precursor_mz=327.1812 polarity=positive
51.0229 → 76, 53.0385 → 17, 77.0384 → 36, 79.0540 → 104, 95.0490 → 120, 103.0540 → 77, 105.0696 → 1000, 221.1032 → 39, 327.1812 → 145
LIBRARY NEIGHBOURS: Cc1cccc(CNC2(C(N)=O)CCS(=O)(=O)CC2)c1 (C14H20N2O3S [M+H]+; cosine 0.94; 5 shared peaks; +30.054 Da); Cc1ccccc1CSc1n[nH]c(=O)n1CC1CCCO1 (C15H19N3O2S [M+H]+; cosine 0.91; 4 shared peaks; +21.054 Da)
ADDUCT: [M+H]+
CANDIDATE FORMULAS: C14H27FO7 (-0.5 ppm), C18H22N4O2 (-1.1 ppm), C15H28F2O3S (+3.7 ppm); 17 CHNOPSFCl formulas within 5 ppm
FORMULA: C18H22N4O2
PRECURSOR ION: C18H23N4O2+
SMILES: Cc1ccccc1CN(C)C(=O)c1ccnc(N2CCOCC2)n1
INSTRUMENT: Orbitrap ID-X, MSn scans merged into one pseudo-MS2
COLLISION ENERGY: stepped or merged NCE 20/30/40/60
